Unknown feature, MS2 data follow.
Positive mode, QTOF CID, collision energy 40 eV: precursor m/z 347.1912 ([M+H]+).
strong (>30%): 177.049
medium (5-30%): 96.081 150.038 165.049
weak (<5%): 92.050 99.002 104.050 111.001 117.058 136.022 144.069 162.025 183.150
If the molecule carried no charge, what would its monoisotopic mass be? 346.1827. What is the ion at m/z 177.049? C9H9N2S+. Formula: C18H26N4OS. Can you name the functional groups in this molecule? amide, tertiary amine, piperidine, imidazole, thiazole. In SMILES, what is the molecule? CC(C)C(=O)NC1CCCN(Cc2c(C3CC3)nc3sccn23)C1.
